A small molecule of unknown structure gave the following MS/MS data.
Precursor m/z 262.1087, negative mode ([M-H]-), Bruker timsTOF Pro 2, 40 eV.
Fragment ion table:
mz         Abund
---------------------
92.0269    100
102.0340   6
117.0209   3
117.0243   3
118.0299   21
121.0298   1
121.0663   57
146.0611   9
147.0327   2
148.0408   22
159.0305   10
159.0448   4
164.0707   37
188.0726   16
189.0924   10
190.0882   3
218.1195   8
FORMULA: C14H17NO4
SMILES: C(=O)(O)C1CCN(C(=O)c2cccc(OCC)c2)C1
